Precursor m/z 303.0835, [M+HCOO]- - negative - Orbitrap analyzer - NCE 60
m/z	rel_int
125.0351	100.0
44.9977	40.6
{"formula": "C10H14N2O6", "name": "3-Methyluridine", "smiles": "Cn1c(=O)ccn(C2OC(CO)C(O)C2O)c1=O"}
